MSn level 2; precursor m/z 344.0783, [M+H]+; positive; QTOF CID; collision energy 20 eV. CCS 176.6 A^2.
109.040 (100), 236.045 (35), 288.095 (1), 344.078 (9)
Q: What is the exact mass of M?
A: 343.0699
Q: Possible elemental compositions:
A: C14H14FNO8 (+2.0 ppm), C15H13ClF3N3O (+3.2 ppm), C17H13NO7 (+5.3 ppm), C15H19Cl2N3S (+9.8 ppm); 93 CHNOPSFCl formulas within 10 ppm
Q: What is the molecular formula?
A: C15H13ClF3N3O
Q: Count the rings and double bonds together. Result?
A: 9
Q: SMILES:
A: Cc1[nH]ncc1C(=O)NC1(c2cc(C(F)(F)F)ccc2Cl)CC1
Q: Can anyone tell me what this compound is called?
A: N-{1-[2-chloro-5-(trifluoromethyl)phenyl]cyclopropyl}-5-methyl-1H-pyrazole-4-carboxamide
